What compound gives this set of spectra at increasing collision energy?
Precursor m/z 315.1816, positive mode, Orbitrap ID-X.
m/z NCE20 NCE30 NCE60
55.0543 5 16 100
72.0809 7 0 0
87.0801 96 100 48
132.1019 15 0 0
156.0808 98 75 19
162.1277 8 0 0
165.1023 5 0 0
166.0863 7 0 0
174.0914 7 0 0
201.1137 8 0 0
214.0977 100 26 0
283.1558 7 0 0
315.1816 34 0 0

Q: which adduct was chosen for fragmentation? [M+H]+. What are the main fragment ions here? 132.1019 C6H14NO2+, 87.0801 C5H11O+, 55.0543 C4H7+. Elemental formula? C17H22N4O2. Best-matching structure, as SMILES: COCC(C)(C)C(=O)N1CCc2c(nnn2-c2ccccc2)C1.
